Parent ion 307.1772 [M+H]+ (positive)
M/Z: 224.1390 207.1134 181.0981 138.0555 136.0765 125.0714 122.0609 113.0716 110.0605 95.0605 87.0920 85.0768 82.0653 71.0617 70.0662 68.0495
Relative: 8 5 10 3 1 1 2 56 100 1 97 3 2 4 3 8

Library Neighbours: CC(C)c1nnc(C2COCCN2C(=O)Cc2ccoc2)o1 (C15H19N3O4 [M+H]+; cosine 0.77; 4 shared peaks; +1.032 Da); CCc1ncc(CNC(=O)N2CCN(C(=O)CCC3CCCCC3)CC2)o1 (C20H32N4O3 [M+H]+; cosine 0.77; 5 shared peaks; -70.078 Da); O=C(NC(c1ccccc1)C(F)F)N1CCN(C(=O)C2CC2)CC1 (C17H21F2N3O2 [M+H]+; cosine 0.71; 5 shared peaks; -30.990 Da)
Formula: C15H22N4O3
Fragments: 113.0716 C5H9N2O+, 110.0605 C6H8NO+, 87.0920 C4H11N2+
Rdbe: 7
Smiles: C=CCNC(=O)N1CCN(C(=O)Cc2c(C)noc2C)CC1
Instrument: Bruker timsTOF Pro 2
Collision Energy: 40 eV
Ccs: 166.2
